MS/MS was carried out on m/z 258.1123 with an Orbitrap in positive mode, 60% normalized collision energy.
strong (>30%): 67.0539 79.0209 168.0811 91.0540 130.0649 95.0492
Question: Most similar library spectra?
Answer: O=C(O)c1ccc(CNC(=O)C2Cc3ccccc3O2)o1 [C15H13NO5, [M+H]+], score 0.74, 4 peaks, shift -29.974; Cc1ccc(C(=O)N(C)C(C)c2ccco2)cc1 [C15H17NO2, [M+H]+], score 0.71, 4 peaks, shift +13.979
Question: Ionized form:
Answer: [M+H-H2O]+
Question: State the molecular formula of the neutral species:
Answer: C15H17NO4
Question: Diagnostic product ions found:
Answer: 91.0540 = benzyl/tropylium
Question: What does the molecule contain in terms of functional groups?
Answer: carboxylic acid, aldehyde, alcohol, aniline nitrogen, benzene ring
Question: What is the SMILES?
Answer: O=Cc1ccc(NC(C=CC=CCO)CC(=O)O)cc1
